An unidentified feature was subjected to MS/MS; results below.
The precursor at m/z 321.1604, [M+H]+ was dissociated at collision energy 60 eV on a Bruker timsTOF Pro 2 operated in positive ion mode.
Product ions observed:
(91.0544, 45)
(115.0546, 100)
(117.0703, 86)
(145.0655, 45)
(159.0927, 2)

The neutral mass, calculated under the [M+H]+ assumption, is 321.1604 - 1.0073 = 320.1531 Da.
34 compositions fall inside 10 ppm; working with C20H20N2O2 (+2.0 ppm; RDBE 12).
Formulas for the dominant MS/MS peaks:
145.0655 C10H9O+, loss of C10H12N2O
117.0703 C9H9+, loss of C11H12N2O2
115.0546 C9H7+, loss of C11H14N2O2
91.0544 C7H7+, loss of C13H14N2O2; benzyl/tropylium
The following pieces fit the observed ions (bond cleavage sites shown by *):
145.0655 *C(=O)c1ccc2c(c1)CCC2
117.0703 *c1ccc2c(c1)CCC2
115.0546 *c1ccc2c(c1)CCC2
Assigned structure O=C(Nc1ccccc1N1CCCC1=O)c1ccc2c(c1)CCC2; molecular formula C20H20N2O2.
